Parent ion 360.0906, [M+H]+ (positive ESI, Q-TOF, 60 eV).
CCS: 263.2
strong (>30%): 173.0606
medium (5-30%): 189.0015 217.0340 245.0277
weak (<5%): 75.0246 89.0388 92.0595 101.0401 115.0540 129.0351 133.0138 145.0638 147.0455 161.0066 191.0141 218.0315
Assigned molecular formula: C18H17NO5S
Translate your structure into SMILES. O=C(O)C1CCCN1C(=O)c1ccc(-c2ccc3c(c2)OCCO3)s1
